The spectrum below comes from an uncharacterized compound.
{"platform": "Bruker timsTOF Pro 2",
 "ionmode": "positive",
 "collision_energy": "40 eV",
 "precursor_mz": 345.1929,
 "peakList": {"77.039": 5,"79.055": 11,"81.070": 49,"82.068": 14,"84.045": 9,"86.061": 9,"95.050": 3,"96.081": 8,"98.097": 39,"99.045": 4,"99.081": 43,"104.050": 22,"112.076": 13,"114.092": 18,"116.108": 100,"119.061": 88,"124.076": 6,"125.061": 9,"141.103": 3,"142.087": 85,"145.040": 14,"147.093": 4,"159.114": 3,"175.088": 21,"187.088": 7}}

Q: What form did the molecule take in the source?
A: [M+H]+
Q: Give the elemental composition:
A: C18H24N4O3
Q: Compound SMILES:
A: CC(CNC(=O)N1CCC(C)C1CO)c1nc(-c2ccccc2)no1
